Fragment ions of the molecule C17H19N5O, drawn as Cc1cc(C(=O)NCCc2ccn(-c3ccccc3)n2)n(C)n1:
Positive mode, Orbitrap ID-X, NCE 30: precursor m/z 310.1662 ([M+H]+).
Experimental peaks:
# mass, Height, ion
97.0758, 6, C5H9N2+
123.0551, 85, C6H7N2O+
139.0864, 3, 
171.0916, 100, C11H11N2+
187.0537, 3, 
214.0975, 9, C12H12N3O+
310.1659, 8, C17H20N5O+
